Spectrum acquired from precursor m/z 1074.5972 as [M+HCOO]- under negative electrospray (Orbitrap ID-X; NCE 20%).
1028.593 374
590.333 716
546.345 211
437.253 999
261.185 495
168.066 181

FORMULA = C56H87NO16
FRAGMENTS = 1028.593 C56H86NO16-
NEUTRAL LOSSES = CH2O2 (formic acid from the adduct) to 1028.593
SMILES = COC1CC2CCC(C)C(O)(O2)C(=O)C(=O)N2CCCCC2C(=O)OC(C(C)CC2CCC(OC(=O)C(C)(CO)CO)C(OC)C2)CC(=O)C(C)C=C(C)C(O)C(OC)C(=O)C(C)CC(C)C=CC=CC=C1C
NAME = Temsirolimus
